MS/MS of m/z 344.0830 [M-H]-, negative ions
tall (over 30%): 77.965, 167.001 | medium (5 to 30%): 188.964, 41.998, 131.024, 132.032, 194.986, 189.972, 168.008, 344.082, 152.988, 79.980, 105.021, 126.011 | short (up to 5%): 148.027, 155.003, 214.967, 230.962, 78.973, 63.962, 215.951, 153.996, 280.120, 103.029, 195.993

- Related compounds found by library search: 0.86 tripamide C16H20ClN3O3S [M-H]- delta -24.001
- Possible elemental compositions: C23H11N3O (+0.2 ppm), C9H21Cl2N7OS (-0.7 ppm), C14H20ClN3O3S (-3.2 ppm); 43 CHNOPSFCl formulas within 5 ppm
- Neutral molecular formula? C14H20ClN3O3S
- Major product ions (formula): 167.001 C7H4ClN2O-, 77.965 NO2S-, 41.998 CNO-
- Which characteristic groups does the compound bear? amide, sulfonamide, benzene ring, piperidine, aryl chloride
- SMILES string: C1CCC(C)N(NC(=O)c2ccc(Cl)c(S(N)(=O)=O)c2)C1C
- Which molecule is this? clopamide
- Which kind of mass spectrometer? Orbitrap ID-X
- Energy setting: 45% (normalized)
